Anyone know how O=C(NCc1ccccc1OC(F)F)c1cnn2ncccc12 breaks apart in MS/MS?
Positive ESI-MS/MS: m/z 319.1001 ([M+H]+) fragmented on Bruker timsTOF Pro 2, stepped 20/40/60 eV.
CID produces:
319.100[524]
157.046[137]
150.046[42]
146.035[1000]
134.060[351]
118.040[25]
109.045[550]
107.049[180]
91.054[32]
90.034[33]
83.029[93]
77.039[30]
CCS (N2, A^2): 170.1
